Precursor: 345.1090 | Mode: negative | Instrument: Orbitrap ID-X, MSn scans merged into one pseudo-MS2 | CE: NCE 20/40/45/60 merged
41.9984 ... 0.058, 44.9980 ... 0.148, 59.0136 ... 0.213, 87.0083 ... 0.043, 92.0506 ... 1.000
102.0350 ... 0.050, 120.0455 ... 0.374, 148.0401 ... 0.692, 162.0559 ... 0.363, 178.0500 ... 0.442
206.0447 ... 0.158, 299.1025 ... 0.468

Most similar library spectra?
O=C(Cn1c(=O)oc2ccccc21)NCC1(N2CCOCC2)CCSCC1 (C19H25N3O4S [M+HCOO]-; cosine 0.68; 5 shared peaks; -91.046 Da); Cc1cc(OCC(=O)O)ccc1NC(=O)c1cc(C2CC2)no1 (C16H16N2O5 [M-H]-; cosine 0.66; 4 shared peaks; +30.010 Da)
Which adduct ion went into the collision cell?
[M+HCOO]-
What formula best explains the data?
C16H16N2O4
Fragment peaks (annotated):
299.1025 C16H15N2O4-, 148.0401 C8H6NO2-, 92.0506 C6H6N-
Total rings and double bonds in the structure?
10
Q: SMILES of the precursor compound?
O=C(Nc1ccccc1)C(O)C(O)C(=O)Nc1ccccc1
